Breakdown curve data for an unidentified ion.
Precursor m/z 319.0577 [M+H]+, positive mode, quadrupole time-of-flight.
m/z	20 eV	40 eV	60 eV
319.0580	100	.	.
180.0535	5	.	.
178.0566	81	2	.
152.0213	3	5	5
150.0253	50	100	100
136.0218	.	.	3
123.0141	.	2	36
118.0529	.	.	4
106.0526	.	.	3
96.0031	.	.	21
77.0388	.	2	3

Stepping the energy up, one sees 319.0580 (C15H15N2O2S2+) lose its lead to 150.0253 (C7H6N2S+).
1. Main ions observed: 178.0566 C9H10N2S+; 150.0253 C7H6N2S+; 123.0141 C6H5NS+; 96.0031 C5H4S+
2. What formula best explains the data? C15H14N2O2S2
3. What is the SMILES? CCN(c1nc2ccccc2s1)S(=O)(=O)c1ccccc1
